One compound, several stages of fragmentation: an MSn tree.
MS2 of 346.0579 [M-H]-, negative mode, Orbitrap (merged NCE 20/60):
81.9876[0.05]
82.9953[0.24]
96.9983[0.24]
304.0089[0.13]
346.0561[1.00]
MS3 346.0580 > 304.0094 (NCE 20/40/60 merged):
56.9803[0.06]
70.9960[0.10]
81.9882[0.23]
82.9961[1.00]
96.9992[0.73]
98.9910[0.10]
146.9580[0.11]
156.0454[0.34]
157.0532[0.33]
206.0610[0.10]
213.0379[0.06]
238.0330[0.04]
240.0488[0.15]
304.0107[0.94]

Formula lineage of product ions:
C17H16NO3S2- -(C3H6)-> C14H10NO3S2-
FORMULA	C17H17NO3S2
NAME	N-(8-methyl-6,7,8,9-tetrahydrodibenzofuran-2-yl)thiophene-2-sulfonamide
SMILES	CC1CCc2oc3ccc(NS(=O)(=O)c4cccs4)cc3c2C1
